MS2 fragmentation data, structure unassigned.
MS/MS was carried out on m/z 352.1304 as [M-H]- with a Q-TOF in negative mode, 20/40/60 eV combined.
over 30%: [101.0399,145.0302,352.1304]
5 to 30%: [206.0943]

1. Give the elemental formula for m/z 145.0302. C9H5O2-
2. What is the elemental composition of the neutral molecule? C19H19N3O4
3. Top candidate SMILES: c1ccc2cc(C(=O)NC3CCOC3c3cn(C)nc3C)oc(=O)c2c1
